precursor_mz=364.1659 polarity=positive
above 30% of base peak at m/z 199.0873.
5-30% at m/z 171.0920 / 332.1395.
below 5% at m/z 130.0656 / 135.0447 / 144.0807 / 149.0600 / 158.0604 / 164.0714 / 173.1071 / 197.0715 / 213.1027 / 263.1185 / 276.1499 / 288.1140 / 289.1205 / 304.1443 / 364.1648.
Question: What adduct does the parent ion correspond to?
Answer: [M+H]+
Question: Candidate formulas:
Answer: C21H21N3O3 (+0.9 ppm), C19H18FN7 (-5.9 ppm), C17H27ClFNO4 (-7.3 ppm); 70 CHNOPSFCl formulas within 10 ppm
Question: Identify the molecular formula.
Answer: C21H21N3O3
Question: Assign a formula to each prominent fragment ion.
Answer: 332.1395 C20H18N3O2+, 304.1443 C19H18N3O+, 199.0873 C12H11N2O+, 197.0715 C12H9N2O+, 171.0920 C11H11N2+
Question: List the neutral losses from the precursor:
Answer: CH4O (methanol) to 332.1395
Question: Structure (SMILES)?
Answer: COC(=O)c1ccc(C)c(NC(=O)c2ccc(-n3nc(C)cc3C)cc2)c1
Question: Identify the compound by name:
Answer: methyl 3-[4-(3,5-dimethyl-1H-pyrazol-1-yl)benzamido]-4-methylbenzoate
Question: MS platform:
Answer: Bruker timsTOF Pro 2
Question: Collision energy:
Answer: 40 eV
Question: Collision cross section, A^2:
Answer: 182.6
